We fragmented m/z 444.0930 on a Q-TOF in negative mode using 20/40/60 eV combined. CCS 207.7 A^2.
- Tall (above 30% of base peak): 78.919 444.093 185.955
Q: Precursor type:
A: [M-H]-
Q: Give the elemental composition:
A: C21H24BrN3O3
Q: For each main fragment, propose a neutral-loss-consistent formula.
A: 185.955 C6H5BrNO-, 78.919 Br-
Q: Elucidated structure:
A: O=C(Cn1cc(Br)ccc1=O)NC1CCN(C(=O)CCc2ccccc2)CC1
